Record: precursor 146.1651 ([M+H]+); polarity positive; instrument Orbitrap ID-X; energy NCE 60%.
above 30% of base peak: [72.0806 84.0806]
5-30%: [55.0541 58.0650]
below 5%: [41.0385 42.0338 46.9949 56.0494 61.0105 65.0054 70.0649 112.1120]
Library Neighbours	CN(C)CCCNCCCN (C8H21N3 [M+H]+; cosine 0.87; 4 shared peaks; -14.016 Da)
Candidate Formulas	C7H19N3 (-0.5 ppm)
Formula	C7H19N3
Class	Organonitrogen compounds / Amines
Np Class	Alkaloids / Ornithine alkaloids
Groups	primary amine; secondary amine
Smiles	NCCCCNCCCN
Name	spermidine
Reported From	Vicia faba, Nicotiana tabacum, among others
